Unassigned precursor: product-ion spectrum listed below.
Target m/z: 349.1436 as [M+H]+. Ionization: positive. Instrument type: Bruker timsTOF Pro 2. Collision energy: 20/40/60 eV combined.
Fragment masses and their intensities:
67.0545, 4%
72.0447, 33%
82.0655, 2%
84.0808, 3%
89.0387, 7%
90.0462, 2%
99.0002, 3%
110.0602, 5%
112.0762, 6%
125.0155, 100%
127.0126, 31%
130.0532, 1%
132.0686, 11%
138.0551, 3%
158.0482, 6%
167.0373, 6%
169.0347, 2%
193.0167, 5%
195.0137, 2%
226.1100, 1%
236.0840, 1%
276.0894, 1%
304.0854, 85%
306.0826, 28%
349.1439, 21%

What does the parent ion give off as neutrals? C2H7N (dimethylamine or ethylamine) to 304.0854. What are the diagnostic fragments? 125.0155 = chlorobenzyl; 84.0808 = tetrahydropyridinium (piperidine type). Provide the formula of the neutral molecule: C17H21ClN4O2. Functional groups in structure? urea, benzene ring, piperidine, aryl chloride. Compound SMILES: o1nc(Cc2ccc(Cl)cc2)nc1C1CCN(C(=O)N(C)C)CC1. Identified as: 4-{3-[(4-chlorophenyl)methyl]-1,2,4-oxadiazol-5-yl}-N,N-dimethylpiperidine-1-carboxamide.
